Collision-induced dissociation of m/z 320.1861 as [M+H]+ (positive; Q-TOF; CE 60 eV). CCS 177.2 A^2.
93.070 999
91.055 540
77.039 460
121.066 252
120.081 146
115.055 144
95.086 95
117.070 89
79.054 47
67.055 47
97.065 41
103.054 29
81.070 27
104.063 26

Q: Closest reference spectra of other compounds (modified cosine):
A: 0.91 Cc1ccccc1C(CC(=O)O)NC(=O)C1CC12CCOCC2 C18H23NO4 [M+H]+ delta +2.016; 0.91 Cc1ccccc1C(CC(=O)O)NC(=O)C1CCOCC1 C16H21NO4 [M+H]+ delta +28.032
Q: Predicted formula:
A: C18H25NO4
Q: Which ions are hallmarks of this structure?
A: 91.055 = benzyl/tropylium, 77.039 = phenyl
Q: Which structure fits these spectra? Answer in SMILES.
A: Cc1ccccc1C(CC(=O)O)NC(=O)CCC1CCOCC1
